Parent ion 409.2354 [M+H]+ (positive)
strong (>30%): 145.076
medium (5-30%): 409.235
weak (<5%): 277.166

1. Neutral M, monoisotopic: 408.2274
2. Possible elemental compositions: C21H32F4O3 (-1.6 ppm), C22H28N6O2 (+1.8 ppm), C14H32F4N6OS (-3.2 ppm), C27H30F2O (+4.0 ppm), C15H33N6O5P (+7.6 ppm); 69 CHNOPSFCl formulas within 10 ppm
3. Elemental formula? C22H28N6O2
4. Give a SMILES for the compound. Cc1ccn2c(CN3CCCC(n4ncc(N5CCC(O)C5)cc4=O)C3)cnc2c1
5. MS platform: Bruker timsTOF Pro 2
6. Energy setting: 20 eV
7. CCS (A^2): 205.0
